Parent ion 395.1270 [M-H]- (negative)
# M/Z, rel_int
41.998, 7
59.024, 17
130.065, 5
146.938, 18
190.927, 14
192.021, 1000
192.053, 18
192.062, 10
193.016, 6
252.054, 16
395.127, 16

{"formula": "C21H21ClN4O2", "smiles": "Cc1cc2cc(CNC(=O)NC3CC(=O)N(c4ccc(Cl)cc4)C3)ccc2[nH]1", "instrument": "Orbitrap ID-X", "collision_energy": "NCE 30"}
